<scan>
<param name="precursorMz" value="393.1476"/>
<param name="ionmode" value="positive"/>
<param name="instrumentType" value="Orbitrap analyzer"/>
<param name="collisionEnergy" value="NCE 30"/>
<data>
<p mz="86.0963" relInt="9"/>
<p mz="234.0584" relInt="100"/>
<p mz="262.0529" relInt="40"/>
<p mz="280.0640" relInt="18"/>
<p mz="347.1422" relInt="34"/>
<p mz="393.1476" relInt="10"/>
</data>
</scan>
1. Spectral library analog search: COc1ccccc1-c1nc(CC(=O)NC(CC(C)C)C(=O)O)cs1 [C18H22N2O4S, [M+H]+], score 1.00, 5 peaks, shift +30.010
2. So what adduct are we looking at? [M+H]+
3. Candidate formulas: C19H24N2O5S (-0.7 ppm), C12H19ClF2N10O (+0.9 ppm), C14H27F3N2O3S2 (-3.0 ppm); 78 CHNOPSFCl formulas within 5 ppm
4. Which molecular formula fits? C19H24N2O5S
5. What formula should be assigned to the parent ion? C19H25N2O5S+
6. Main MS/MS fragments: 347.1422 C18H23N2O3S+; 262.0529 C13H12NO3S+; 234.0584 C12H12NO2S+
7. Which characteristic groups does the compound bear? carboxylic acid, amide, methoxy, benzene ring, thiazole
8. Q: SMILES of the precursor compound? COc1cccc(-c2nc(CC(=O)NC(CC(C)C)C(=O)O)cs2)c1OC
